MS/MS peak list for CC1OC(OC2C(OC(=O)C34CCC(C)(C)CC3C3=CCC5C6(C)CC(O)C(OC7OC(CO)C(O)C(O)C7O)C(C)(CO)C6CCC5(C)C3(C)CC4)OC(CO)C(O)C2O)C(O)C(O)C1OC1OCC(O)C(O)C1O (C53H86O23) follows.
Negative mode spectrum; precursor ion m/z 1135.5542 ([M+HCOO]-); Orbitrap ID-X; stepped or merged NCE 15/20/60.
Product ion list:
59.0134 28
71.0133 92
73.0290 58
83.0134 15
85.0290 94
87.0082 37
87.0446 18
89.0239 35
99.0448 15
101.0239 88
113.0239 35
115.0395 25
131.0343 32
337.1131 18
487.3441 17
649.3960 100
